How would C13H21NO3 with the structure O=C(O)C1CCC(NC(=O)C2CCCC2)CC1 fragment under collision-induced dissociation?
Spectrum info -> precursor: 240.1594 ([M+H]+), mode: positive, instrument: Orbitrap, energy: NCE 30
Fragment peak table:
<5% | 240.1592 [C13H22NO3+]
5-30% | 81.0696 [C6H9+] / 97.0645 [C6H9O+] / 114.0911 [C6H12NO+] / 144.1016 [C7H14NO2+]
>30% | 69.0696 [C5H9+] / 126.0910 [C7H12NO+]
